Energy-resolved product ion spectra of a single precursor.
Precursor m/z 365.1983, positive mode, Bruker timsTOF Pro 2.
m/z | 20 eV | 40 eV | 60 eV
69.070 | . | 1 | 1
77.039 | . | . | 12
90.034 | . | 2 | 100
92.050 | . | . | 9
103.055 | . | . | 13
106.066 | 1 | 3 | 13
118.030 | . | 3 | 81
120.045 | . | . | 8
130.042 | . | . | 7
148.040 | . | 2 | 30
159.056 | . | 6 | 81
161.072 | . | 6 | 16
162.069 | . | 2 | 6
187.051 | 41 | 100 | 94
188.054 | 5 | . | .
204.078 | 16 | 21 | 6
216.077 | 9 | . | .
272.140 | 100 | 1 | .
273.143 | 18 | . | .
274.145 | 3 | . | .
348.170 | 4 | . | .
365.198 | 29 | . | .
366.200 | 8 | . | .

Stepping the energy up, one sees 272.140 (C15H18N3O2+) lose its lead to 90.034 (C6H4N+).
{"adduct": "[M+H]+", "fragments": "272.140 C15H18N3O2+; 204.078 C10H10N3O2+; 187.051 C10H7N2O2+; 161.072 C9H9N2O+; 159.056 C9H7N2O+; 118.030 C7H4NO+; 106.066 C7H8N+; 103.055 C8H7+", "formula": "C21H24N4O2", "smiles": "Cc1nnc(-c2cccc(C(=O)NCC(Nc3ccccc3)C(C)C)c2)o1"}
